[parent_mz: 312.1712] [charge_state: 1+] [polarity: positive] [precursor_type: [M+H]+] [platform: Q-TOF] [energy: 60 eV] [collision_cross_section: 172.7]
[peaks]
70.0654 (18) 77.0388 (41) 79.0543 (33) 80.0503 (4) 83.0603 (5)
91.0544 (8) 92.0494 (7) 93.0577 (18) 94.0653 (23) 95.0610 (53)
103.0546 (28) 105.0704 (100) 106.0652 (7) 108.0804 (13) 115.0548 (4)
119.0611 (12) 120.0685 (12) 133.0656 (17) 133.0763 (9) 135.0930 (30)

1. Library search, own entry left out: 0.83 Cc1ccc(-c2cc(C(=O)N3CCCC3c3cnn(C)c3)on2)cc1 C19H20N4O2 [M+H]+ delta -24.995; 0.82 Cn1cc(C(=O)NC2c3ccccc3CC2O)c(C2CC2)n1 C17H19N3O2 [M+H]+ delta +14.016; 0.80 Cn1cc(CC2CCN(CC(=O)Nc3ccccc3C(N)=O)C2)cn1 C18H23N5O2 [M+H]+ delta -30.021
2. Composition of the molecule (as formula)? C18H21N3O2
3. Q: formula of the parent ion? C18H22N3O2+
4. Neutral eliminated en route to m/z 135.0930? C10H11NO2
5. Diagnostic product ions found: 77.0388 = phenyl, 70.0654 = pyrrolinium (proline/pyrrolidine immonium)
6. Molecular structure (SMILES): Cn1cc(C2CCCN2C(=O)C2COc3ccccc3C2)cn1
